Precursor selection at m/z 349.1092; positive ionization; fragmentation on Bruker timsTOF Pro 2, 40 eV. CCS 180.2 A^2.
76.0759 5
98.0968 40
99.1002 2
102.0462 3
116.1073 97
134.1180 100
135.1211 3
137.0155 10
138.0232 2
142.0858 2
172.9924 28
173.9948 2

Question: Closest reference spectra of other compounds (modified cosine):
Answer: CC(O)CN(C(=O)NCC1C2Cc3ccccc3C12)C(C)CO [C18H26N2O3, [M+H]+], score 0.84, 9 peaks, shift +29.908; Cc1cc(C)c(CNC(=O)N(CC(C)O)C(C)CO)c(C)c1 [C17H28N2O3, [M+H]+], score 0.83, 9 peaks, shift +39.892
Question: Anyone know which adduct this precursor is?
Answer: [M+H]+
Question: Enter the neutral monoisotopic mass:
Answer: 348.1007
Question: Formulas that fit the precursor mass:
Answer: C15H22Cl2N2O3 (+3.4 ppm), C13H18ClFN4O4 (+5.4 ppm), C20H22Cl2O (-8.2 ppm), C9H21ClN4O8 (-8.2 ppm); 99 CHNOPSFCl formulas within 10 ppm
Question: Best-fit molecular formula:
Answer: C15H22Cl2N2O3
Question: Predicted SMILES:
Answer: CC(O)CN(C(=O)NC(C)c1cc(Cl)ccc1Cl)C(C)CO
